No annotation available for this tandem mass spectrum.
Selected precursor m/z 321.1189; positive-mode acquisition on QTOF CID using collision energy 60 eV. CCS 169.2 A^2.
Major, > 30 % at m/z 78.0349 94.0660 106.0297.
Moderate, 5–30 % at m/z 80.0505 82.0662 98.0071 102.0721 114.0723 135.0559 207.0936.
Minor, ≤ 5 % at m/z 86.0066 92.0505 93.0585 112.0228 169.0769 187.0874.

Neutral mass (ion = [M+H]+): 321.1189 - 1.0073 = 320.1116 Da.
Filtering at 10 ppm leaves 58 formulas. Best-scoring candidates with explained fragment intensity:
C12H18F2N4O2S -0.7 ppm, 100%
C15H17FN4OS +2.9 ppm, 100%
C12H15F3N4O3 +6.2 ppm, 100%
Coverage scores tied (C15H17FN4OS, C12H15F3N4O3); formula set to C15H17FN4OS (+2.9 ppm, RDBE 9).
MS2 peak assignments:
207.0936 C11H12FN2O+, loss of C4H6N2S
135.0559 C7H7N2O+, loss of C8H11FN2S
114.0723 C6H9FN+, loss of C9H9N3OS
106.0297 C6H4NO+, loss of C9H14FN3S
102.0721 C5H9FN+, loss of C10H9N3OS
Substructure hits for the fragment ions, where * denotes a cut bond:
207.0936 *CC(F)CC(*)CNC(=O)c1ccccn1
135.0559 *CNC(=O)c1ccccn1
114.0723 *CC1CC(F)CN1C*
106.0297 *C(=O)c1ccccn1
Final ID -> c1cccc(C(=O)NCC2CC(F)CN2Cc2nccs2)n1 | C15H17FN4OS
